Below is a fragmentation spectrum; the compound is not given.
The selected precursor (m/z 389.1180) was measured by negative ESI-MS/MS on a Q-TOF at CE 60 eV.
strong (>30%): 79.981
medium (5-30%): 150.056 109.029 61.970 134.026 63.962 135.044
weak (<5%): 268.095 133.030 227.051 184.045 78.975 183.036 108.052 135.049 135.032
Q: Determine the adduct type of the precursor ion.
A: [M-H]-
Q: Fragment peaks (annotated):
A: 150.056 C8H8NO2-, 135.044 C8H7O2-, 133.030 C8H5O2-, 109.029 C6H5O2-, 79.981 H2NO2S-, 63.962 O2S-, 61.970 NOS-
Q: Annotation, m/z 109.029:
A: C6H5O2-
Q: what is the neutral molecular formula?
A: C19H22N2O5S
Q: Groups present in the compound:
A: amide, sulfonamide, benzene ring
Q: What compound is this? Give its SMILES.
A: Cc1c(C)cc(C(=O)NC(C)c2ccc3c(c2)OCCO3)cc1S(N)(=O)=O
